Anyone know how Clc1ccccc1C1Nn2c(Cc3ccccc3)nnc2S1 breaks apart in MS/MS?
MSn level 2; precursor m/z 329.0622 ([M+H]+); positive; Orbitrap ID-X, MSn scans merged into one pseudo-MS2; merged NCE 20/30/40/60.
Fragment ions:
Tall (> 30 %) at m/z 192.0589 114.0119.
Medium (5–30 %) at m/z 329.0618 139.0056 138.0104 91.0541 75.0228 59.9901 55.0290 44.9793.
